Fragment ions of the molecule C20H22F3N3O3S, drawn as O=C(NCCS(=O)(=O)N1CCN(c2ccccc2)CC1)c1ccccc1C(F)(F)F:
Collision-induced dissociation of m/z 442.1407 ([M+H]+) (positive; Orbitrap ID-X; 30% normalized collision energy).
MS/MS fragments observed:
high, >30%: m/z 163.123 [C10H15N2+], 173.021 [C8H4F3O+], 280.025 [C10H9F3NO3S+]
mid, 5-30%: m/z 120.081 [C8H10N+], 162.115 [C10H14N2+], 189.139, 205.043 [C10H9N2OS+], 210.102, 216.063 [C10H9F3NO+], 233.038 [C11H9N2O2S+]
low, <5%: m/z 150.035 [C8H5FNO+], 161.107 [C10H13N2+], 196.057 [C10H8F2NO+], 260.018 [C10H8F2NO3S+], 378.179
